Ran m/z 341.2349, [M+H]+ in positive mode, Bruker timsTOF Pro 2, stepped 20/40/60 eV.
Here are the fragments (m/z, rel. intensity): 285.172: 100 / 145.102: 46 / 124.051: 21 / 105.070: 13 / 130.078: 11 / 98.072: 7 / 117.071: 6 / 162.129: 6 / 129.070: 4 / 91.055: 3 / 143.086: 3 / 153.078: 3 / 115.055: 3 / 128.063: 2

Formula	C20H28N4O
Groups	urea; benzene ring; pyrrolidine; pyrazole
Smiles	Cc1ccc(C2CCCN2C(=O)Nc2cc(C)nn2C(C)(C)C)cc1
